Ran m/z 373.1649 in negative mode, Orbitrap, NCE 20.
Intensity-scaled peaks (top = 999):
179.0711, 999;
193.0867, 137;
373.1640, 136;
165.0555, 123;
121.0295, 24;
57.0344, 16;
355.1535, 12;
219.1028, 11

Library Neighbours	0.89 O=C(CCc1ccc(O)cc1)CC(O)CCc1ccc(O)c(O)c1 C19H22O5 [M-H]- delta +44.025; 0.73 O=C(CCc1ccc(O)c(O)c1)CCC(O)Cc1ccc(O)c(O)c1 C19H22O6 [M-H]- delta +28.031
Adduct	[M-H]-
Neutral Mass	374.1729
Formula	C21H26O6
Fragments	193.0867 C11H13O3-; 179.0711 C10H11O3-; 165.0555 C9H9O3-
Np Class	Shikimates and Phenylpropanoids > Diarylheptanoids > Linear diarylheptanoids
Smiles	COc1cc(CCC(=O)CC(O)CCc2ccc(O)c(OC)c2)ccc1O
Name	(5S)-5-hydroxy-1,7-bis(4-hydroxy-3-methoxyphenyl)heptan-3-one
